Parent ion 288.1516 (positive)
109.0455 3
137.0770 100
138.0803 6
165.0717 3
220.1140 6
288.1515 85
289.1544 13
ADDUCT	[M+H]+
FORMULA	C16H18FN3O
DIAGNOSTIC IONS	109.0455 = fluorobenzyl
GROUPS	amide; benzene ring; imidazole; aryl fluoride
SMILES	c1(F)ccccc1C(C)(C)C(=O)N1CC(n2ccnc2)C1
NAME	2-(2-fluorophenyl)-1-[3-(1H-imidazol-1-yl)azetidin-1-yl]-2-methylpropan-1-one
INSTRUMENT	Bruker timsTOF Pro 2
COLLISION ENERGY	20 eV
CCS	167.1
